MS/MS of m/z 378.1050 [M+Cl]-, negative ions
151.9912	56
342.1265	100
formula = C18H21N3O2S
neutral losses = ClH (hydrogen chloride) to 342.1265
rdbe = 10
smiles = Cc1ccc(C(=O)CSc2ccc(NC(=O)C(C)C)nn2)c(C)c1
instrument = Orbitrap ID-X
collision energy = stepped or merged NCE 15/20/60
